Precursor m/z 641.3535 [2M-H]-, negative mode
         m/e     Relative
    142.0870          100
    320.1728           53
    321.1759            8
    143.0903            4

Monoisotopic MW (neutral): 321.1801
Formula: C15H23N5O3
Can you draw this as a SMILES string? CN(C)c1nccc(CNC(=O)N2CCCC(CC(=O)O)C2)n1
Which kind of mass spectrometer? Bruker timsTOF Pro 2
Energy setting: 40 eV
Collision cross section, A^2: 245.9
